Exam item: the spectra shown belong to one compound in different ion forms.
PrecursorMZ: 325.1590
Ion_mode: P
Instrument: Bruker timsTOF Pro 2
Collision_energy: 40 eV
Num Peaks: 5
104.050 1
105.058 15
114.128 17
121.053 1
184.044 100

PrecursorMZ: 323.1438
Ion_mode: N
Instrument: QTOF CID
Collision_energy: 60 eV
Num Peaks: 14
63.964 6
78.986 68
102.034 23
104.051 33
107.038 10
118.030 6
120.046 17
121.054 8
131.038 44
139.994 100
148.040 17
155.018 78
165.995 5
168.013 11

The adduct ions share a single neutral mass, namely 324.1517 from 325.1590 as [M+H]+, 324.1511 from 323.1438 as [M-H]-.
formula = C16H24N2O3S
fragments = from the [M-H]- precursor, 155.018 C7H7O2S-; 139.994 C6H4O2S-; 131.038 C8H5NO-; 104.051 C7H6N-; 78.986 CH3O2S-
smiles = C1CN(C(=O)CNc2ccc(S(C)(=O)=O)cc2)CCCC1C
name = 2-[(4-methanesulfonylphenyl)amino]-1-(4-methylazepan-1-yl)ethan-1-one
